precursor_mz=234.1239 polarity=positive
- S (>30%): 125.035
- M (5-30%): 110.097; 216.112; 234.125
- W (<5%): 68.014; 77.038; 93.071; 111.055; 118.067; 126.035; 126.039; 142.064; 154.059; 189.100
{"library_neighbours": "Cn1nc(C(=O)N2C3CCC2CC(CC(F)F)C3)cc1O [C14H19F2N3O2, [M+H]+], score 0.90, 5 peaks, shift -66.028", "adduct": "[M+H-NH3]+", "neutral_mass": "250.1430", "formula": "C12H18N4O2", "fragments": "216.112 C12H14N3O+, 125.035 C5H5N2O2+, 110.097 C7H12N+, 68.014 C3H2NO+", "groups": "amide, primary amine, pyrazole", "name": "N-{3-aminospiro[3.3]heptan-1-yl}-5-hydroxy-1-methyl-1H-pyrazole-3-carboxamide", "smiles": "Cn1nc(C(=O)NC2CC(N)C23CCC3)cc1O", "instrument": "Bruker timsTOF Pro 2", "collision_energy": "20/40/60 eV combined", "ccs": "152.0"}
